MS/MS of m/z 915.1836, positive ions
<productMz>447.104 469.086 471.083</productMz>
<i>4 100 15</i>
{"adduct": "[2M+Na]+", "formula": "C21H22N2O5S2", "fragments": "469.086 C21H22N2NaO5S2+", "instrument": "Bruker timsTOF Pro 2", "collision_energy": "20 eV", "ccs": "278.7"}
